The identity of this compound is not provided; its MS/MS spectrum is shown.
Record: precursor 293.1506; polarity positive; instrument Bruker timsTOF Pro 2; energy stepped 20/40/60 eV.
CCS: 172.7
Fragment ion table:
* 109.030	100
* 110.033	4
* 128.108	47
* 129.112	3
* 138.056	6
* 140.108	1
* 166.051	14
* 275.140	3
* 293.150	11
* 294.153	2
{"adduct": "[M+H]+", "formula": "C15H20N2O4", "smiles": "Cc1occc1C(=O)NCC(=O)N1CC2(CCOCC2)C1"}
